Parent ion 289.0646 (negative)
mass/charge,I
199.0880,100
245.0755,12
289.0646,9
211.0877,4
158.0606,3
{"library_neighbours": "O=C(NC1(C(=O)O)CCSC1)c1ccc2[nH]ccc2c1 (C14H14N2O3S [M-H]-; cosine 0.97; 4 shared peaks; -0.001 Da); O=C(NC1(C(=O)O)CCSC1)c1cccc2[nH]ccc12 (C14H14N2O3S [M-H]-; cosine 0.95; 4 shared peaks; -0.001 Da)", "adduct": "[M-H]-", "neutral_mass": "290.0725", "formula": "C14H14N2O3S", "smiles": "O=C(NC1(C(=O)O)CCSC1)c1ccc2cc[nH]c2c1", "instrument": "Bruker timsTOF Pro 2", "collision_energy": "20 eV", "ccs": "183.8"}
